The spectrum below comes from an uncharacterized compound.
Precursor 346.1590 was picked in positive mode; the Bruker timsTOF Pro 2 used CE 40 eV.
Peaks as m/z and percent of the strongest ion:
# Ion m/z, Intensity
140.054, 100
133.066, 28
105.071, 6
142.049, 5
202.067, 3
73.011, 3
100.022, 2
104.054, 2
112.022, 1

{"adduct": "[M+H]+", "precursor_ion": "C18H24N3O2S+", "formula": "C18H23N3O2S", "rdbe": "9", "smiles": "Cc1cc(C)cc(C(=O)NCC(=O)NC(C)(C)c2nc(C)cs2)c1"}
